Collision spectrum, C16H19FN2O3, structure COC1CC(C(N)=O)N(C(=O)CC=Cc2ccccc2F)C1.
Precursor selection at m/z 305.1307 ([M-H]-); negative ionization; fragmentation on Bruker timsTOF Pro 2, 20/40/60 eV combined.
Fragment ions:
m/z 111.056[52] [C5H7N2O-] 115.055[32] [C9H7-] 135.061[57] [C9H8F-] 141.034[7] [C10H5O-] 143.082[100] [C6H11N2O2-] 161.041[87] [C10H6FO-] 169.062[15] [C7H9N2O3-] 253.097[3] [C15H13N2O2-] 273.107[2] [C15H14FN2O2-] 285.125[20] [C16H17N2O3-] 305.131[37] [C16H18FN2O3-].
